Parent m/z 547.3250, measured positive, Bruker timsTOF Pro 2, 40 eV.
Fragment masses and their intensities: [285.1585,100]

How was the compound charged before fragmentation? [2M+Na]+
Neutral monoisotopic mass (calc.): 262.1681
Formula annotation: C15H22N2O2
Product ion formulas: 285.1585 C15H22N2NaO2+
